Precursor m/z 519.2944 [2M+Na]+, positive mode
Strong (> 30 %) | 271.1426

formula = C14H20N2O2
instrument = Bruker timsTOF Pro 2
collision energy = stepped 20/40/60 eV
ccs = 229.9
